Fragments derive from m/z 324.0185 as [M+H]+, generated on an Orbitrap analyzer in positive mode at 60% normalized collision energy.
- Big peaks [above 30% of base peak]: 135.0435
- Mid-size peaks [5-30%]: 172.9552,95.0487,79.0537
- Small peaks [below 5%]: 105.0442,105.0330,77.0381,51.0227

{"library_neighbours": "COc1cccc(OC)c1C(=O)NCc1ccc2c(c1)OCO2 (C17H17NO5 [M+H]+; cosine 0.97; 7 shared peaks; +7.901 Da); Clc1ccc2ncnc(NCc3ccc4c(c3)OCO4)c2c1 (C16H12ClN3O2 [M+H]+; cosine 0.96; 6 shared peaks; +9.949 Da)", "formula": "C15H11Cl2NO3", "fragments": "172.9552 C7H3Cl2O+, 135.0435 C8H7O2+, 79.0537 C6H7+", "rdbe": "10", "class": "Benzenoids > Benzene and substituted derivatives > Benzoic acids and derivatives", "groups": "amide, benzene ring, aryl chloride", "smiles": "c12cc(CNC(=O)c3c(Cl)cccc3Cl)ccc1OCO2", "name": "Alda-1"}
